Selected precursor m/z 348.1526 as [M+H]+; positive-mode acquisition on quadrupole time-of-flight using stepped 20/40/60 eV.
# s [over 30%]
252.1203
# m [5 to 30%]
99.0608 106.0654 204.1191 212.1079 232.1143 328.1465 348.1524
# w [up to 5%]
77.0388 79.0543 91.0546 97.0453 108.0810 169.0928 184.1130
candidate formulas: C9H21F3N7O2P (+2.0 ppm), C18H19F2N3O2 (+2.3 ppm), C13H28ClFNO4P (+7.1 ppm), C15H23F2N3O2S (-7.4 ppm), C17H27ClFNOS (-9.4 ppm); 61 CHNOPSFCl formulas within 10 ppm
formula: C18H19F2N3O2
smiles: O=C(Nc1cccc(Cn2cccnc2=O)c1)C1CCCC(F)(F)C1
